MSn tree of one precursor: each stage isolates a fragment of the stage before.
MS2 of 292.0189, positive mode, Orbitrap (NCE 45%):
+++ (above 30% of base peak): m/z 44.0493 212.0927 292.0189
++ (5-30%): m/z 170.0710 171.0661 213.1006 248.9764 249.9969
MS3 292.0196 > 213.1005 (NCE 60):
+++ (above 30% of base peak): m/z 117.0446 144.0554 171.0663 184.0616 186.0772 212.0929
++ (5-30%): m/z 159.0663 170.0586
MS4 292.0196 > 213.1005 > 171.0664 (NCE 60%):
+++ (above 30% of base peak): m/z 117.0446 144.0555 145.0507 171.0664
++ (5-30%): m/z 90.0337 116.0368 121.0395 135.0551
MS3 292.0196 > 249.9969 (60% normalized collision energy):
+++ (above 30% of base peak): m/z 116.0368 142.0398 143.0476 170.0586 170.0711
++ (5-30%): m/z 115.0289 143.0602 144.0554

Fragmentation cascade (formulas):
C11H11BrN5+ -(Br)-> C11H11N5+ -(C2H4N)-> C9H7N4+
C11H11BrN5+ -(CH2N2)-> C10H9BrN3+
Question: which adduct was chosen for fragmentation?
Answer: [M+H]+
Question: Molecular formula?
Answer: C11H10BrN5
Question: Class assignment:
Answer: Organoheterocyclic compounds > Diazanaphthalenes > Benzodiazines
Question: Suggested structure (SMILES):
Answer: Brc1c(NC2=NCCN2)ccc2nccnc12
Question: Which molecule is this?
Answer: brimonidine
